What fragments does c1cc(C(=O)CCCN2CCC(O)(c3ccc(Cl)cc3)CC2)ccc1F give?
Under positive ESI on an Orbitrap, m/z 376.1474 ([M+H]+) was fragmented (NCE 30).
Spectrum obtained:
Ion m/z | relative abundance
--- | ---
165.0709 | 999
123.0240 | 82
376.1470 | 65
358.1364 | 57
